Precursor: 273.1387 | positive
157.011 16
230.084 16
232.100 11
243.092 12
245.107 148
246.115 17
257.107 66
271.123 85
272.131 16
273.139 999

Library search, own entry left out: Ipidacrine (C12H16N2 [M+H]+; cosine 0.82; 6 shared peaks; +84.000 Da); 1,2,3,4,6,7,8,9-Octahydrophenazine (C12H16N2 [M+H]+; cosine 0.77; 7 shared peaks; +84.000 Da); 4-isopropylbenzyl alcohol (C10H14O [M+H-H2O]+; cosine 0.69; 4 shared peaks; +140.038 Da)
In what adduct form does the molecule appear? [M+H]+
Candidate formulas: C19H16N2 (+0.3 ppm), C11H17F5N2 (+0.9 ppm), C16H17FN2O (-3.9 ppm), C9H22FN2O4P (+4.8 ppm); 10 CHNOPSFCl formulas within 5 ppm
What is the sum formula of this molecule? C19H16N2
Annotated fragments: 257.107 C18H13N2+, 245.107 C17H13N2+
Class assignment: Organoheterocyclic compounds / Indoles and derivatives
Metabolite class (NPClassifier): Alkaloids > Tryptophan alkaloids > Carboline alkaloids
Proposed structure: c1ccc2c3ccn4cc5c(cc4c-3nc2c1)CCCC5
What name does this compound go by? Sempervirene
Which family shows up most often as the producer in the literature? Gelsemiaceae
Instrument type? Orbitrap ID-X
CE: NCE 60
